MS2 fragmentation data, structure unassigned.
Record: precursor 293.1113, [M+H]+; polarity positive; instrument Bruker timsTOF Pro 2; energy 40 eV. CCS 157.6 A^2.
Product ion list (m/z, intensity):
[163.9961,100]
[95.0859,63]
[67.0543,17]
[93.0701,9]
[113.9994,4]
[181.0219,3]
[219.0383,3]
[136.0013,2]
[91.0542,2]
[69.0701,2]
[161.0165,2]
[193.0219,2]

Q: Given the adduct [M+H]+, what is the neutral mass? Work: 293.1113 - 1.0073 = 292.1040 Da.
formula_candidates=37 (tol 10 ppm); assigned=C12H15F3N2O3; error=+1.9 ppm; rdbe=5
Sub-formulas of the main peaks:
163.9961 C5HF3NO2+, loss of C7H15NO
95.0859 C7H11+, loss of C5H5F3N2O3
93.0701 C7H9+, loss of C5H7F3N2O3
67.0543 C5H7+, loss of C7H9F3N2O3
This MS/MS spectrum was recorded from CC1(C)CCC(CNC(=O)c2ncoc2C(F)(F)F)O1, which has the formula C12H15F3N2O3.
